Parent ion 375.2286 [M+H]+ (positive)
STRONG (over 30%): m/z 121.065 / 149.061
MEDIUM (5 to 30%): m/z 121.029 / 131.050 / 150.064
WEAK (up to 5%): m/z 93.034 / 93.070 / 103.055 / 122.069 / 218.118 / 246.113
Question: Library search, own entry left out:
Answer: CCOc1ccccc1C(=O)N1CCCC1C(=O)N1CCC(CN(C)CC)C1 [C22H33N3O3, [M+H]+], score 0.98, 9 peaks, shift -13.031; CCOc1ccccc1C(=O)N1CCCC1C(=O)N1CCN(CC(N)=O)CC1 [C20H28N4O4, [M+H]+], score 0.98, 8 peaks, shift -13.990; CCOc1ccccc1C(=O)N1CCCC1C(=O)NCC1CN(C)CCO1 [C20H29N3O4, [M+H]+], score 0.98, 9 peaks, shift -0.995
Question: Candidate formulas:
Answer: C21H36ClFS (+0.8 ppm), C21H30N2O4 (+2.0 ppm), C19H35O5P (-2.4 ppm), C14H27FN8O3 (+6.2 ppm); 42 CHNOPSFCl formulas within 10 ppm
Question: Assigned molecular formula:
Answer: C21H30N2O4
Question: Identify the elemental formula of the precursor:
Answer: C21H31N2O4+
Question: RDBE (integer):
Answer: 8
Question: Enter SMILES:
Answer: CCOc1ccccc1C(=O)N1CCCC1C(=O)N1CCCC(OC)CC1
Question: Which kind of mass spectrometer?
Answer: Bruker timsTOF Pro 2
Question: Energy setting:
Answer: 40 eV
Question: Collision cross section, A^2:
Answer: 187.2
